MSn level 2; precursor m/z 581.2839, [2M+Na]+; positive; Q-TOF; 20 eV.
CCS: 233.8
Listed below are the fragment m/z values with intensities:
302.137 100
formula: C15H21NO4
precursor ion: C30H42N2NaO8+
fragments: 302.137 C15H21NNaO4+
rdbe: 6
